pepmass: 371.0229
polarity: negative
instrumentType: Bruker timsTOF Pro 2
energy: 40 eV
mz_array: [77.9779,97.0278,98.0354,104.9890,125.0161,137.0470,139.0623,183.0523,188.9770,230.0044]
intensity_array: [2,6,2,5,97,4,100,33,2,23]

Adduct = [M-H]-
Neutral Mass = 372.0295
Precursor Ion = C13H12ClN4O5S-
Fragments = 230.0044 C9H9ClNO2S-, 183.0523 C6H7N4O3-, 139.0623 C5H7N4O-, 137.0470 C5H5N4O-, 125.0161 C7H6Cl-
Formula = C13H13ClN4O5S
Rdbe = 9
Groups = carboxylic acid, sulfonamide, benzene ring, aryl chloride
Smiles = O=C(O)C1Cn2c(n[nH]c2=O)CN1S(=O)(=O)Cc1ccccc1Cl
